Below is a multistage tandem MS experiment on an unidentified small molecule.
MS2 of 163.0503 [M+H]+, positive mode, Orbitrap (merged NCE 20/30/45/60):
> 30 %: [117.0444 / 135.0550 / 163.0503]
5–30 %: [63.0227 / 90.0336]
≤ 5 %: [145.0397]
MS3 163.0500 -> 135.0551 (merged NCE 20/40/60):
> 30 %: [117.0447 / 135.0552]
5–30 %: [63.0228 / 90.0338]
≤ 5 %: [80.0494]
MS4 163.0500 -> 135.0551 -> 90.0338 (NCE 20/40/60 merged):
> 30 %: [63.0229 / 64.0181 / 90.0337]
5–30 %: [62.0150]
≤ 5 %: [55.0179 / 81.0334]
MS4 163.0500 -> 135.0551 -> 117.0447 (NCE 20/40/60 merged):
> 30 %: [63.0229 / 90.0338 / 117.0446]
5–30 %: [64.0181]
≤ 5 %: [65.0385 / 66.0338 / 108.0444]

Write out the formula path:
C8H7N2O2+ -(CO)-> C7H7N2O+ -(CH3NO)-> C6H4N+
C8H7N2O2+ -(CO)-> C7H7N2O+ -(H2O)-> C7H5N2+
Question: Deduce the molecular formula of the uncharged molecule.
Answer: C8H6N2O2
Question: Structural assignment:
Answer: O=C(O)c1ccc2[nH]ccc2n1
